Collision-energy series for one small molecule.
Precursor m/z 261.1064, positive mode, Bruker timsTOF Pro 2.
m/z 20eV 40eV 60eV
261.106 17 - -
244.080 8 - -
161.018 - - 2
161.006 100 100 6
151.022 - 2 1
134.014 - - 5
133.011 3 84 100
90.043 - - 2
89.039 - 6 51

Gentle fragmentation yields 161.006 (C9H5OS+) as the main ion, while stronger fragmentation makes 133.011 (C8H5S+) the main ion.
adduct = [M+H]+
fragments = 161.006 C9H5OS+, 133.011 C8H5S+
formula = C14H16N2OS
smiles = NC1CCN(C(=O)c2ccc3sccc3c2)CC1
